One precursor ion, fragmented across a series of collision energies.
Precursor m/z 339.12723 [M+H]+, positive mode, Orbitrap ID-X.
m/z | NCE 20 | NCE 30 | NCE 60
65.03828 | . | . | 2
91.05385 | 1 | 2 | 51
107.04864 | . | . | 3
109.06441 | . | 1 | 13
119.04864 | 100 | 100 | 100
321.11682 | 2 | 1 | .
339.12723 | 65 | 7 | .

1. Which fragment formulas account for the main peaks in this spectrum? 119.04864 C8H7O+; 91.05385 C7H7+
2. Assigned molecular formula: C18H18N4OS
3. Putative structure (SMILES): Cc1ccccc1C(=O)NNc1ncnc2sc3c(c12)CCCC3
